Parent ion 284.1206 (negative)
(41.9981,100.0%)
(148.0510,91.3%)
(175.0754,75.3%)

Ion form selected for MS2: [M-H]-
Uncharged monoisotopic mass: 285.1277
Neutral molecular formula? C16H16FN3O
Exercise: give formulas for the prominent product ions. 175.0754 C9H9N3O-; 148.0510 C7H6N3O-; 41.9981 CNO-
List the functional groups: amide, benzene ring, pyrimidine, aryl fluoride
Assigned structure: Cc1cc(CNC(=O)C2CC2c2ccc(F)cc2)ncn1
Which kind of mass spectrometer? Orbitrap ID-X
CE: NCE 30
